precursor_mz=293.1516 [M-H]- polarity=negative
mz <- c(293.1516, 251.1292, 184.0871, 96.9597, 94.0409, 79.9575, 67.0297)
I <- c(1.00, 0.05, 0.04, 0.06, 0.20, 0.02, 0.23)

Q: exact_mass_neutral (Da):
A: 294.1593
Q: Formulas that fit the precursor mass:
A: C12H23FN2O5 (-0.8 ppm), C16H18N6 (-1.4 ppm), C15H22N2O4 (+3.1 ppm), C13H24F2N2OS (+3.9 ppm); 11 CHNOPSFCl formulas within 5 ppm
Q: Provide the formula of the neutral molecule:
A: C16H18N6
Q: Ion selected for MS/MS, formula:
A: C16H17N6-
Q: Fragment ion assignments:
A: 184.0871 C11H10N3-, 94.0409 C4H4N3-
Q: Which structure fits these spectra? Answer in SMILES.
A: CC(C)c1ccc2ncnc(NCc3nccc(N)n3)c2c1
Q: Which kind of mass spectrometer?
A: Orbitrap ID-X, MSn scans merged into one pseudo-MS2
Q: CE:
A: stepped or merged NCE 20/40/45/60
